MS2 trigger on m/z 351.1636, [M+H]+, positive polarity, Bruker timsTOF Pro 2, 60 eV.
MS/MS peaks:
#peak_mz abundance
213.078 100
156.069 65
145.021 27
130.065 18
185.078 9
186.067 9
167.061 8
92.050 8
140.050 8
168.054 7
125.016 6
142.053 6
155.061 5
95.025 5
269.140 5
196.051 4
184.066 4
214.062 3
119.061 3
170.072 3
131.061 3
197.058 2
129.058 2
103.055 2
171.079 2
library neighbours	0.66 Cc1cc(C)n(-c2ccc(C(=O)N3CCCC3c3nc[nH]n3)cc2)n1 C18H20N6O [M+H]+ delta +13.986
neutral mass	350.1554
formula	C17H20F2N4O2
fragments	269.140 C15H17N4O+; 213.078 C11H9N4O+; 167.061 C8H8FN2O+; 145.021 C5H3F2N2O+
smiles	C(C)(C)Cn1cc(C(F)F)c(C(=O)Nc2cccc(NC(C)=O)c2)n1
